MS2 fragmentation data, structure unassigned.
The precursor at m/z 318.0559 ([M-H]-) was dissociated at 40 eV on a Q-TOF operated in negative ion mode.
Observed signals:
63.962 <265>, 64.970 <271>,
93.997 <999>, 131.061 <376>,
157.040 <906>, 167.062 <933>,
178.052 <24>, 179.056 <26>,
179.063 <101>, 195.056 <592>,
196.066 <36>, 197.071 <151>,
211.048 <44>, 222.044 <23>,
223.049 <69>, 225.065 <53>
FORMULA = C14H13N3O4S
SMILES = CNS(=O)(=O)c1cc(C(=O)Nc2cccc3[nH]ccc23)co1
